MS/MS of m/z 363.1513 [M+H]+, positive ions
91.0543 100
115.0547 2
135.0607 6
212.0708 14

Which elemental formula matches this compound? C22H19FN2O2. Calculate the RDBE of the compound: 14. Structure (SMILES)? O=C(NC1CC1c1cccc(F)c1)c1cccn(Cc2ccccc2)c1=O. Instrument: Bruker timsTOF Pro 2. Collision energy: 40 eV. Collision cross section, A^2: 194.5.
